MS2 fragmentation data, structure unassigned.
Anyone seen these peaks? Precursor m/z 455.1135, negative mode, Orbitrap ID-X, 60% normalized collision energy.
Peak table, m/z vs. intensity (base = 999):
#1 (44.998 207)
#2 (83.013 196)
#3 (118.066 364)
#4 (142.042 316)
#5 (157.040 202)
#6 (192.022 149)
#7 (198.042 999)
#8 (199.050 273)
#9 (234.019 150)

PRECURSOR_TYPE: [M+HCOO]-
Mass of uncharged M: 410.1146
Deduce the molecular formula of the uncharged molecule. C21H19ClN4O3
What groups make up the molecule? amide; benzene ring; aryl chloride
Compound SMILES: CC(=O)Nc1cccc(C(C)=NNC(=O)c2c(-c3ccccc3Cl)noc2C)c1
